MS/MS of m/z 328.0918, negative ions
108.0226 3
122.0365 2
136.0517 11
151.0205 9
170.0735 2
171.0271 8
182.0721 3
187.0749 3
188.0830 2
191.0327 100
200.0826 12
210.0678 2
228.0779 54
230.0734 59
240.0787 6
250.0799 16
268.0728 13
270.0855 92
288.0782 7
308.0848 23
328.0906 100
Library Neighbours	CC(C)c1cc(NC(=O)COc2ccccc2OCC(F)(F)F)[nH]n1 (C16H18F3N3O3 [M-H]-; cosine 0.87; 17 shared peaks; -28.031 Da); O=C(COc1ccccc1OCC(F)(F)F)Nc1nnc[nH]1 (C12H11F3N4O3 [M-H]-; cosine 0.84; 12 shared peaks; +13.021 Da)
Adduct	[M-H]-
Formula	C14H14F3N3O3
Rdbe	8
Groups	amide; benzene ring; pyrazole; trifluoromethyl
Smiles	O=C(COc1ccccc1OCC(F)(F)F)Nc1cc(C)n[nH]1
Instrument	Bruker timsTOF Pro 2
Collision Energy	20 eV
Ccs	181.6
